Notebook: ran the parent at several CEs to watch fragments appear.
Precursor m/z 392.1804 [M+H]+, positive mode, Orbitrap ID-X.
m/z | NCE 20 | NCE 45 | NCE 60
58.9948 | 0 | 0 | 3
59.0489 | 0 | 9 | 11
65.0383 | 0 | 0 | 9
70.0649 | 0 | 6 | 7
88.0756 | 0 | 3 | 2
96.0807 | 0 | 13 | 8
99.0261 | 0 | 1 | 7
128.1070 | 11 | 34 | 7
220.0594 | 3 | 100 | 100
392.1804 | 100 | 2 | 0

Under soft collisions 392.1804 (C20H27FN3O2S+) leads; under hard collisions 220.0594 (C12H11FNS+) leads.
{"fragments": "220.0594 C12H11FNS+, 128.1070 C7H14NO+, 96.0807 C6H10N+, 59.0489 C3H7O+", "formula": "C20H26FN3O2S", "smiles": "COCCN1CCC(NC(=O)C(C)(C)c2csc(-c3ccccc3F)n2)C1"}
